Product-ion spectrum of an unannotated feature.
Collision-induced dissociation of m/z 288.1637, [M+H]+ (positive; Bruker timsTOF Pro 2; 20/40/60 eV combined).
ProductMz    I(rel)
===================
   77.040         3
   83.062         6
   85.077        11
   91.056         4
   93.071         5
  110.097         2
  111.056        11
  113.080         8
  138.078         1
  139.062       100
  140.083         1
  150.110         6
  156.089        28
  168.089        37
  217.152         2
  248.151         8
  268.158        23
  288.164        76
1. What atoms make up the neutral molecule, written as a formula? C12H19F2N5O
2. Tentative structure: Cc1c(NC(=O)NCC2CCCCC2(F)F)nnn1C
